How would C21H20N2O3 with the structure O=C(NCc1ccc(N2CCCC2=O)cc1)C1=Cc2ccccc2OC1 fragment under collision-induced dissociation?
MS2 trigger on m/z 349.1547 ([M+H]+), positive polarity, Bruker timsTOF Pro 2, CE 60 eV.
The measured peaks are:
# above 30% of base peak
106.0654 [C7H8N+], 174.0919 [C11H12NO+]
# 5-30%
119.0732 [C8H9N+], 69.0334 [C4H5O+], 131.0857 [C10H11+], 118.0656 [C8H8N+], 115.0539 [C9H7+], 162.0926 [C10H12NO+], 91.0547 [C7H7+], 144.0808 [C10H10N+], 146.0980 [C10H12N+]
# below 5%
145.0886 [C10H11N+], 116.0623 [C9H8+], 159.0442 [C10H7O2+], 79.0553 [C6H7+], 131.0517
